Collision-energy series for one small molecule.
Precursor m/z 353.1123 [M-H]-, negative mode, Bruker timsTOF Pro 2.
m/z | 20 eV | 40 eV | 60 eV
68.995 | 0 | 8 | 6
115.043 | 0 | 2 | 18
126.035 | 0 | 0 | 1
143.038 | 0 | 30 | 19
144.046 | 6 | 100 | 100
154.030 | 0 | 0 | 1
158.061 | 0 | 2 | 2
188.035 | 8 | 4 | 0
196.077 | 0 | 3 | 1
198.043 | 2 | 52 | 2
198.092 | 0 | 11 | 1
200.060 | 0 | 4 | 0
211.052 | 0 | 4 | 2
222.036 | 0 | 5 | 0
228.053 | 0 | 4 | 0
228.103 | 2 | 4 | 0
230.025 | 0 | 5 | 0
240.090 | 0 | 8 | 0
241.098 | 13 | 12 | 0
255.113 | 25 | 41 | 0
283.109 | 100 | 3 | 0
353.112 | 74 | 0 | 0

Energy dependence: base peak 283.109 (C16H15N2O3-) at low CE -> 144.046 (C9H6NO-) at high CE.
Fragments	283.109 C16H15N2O3-; 255.113 C15H15N2O2-; 241.098 C14H13N2O2-; 198.043 C11H6N2O2-; 144.046 C9H6NO-; 143.038 C9H5NO-; 115.043 C8H5N-
Formula	C17H17F3N2O3
Smiles	CC1(C)CN(C(=O)c2cc3ccccc3c(=O)[nH]2)CC(C(F)(F)F)O1
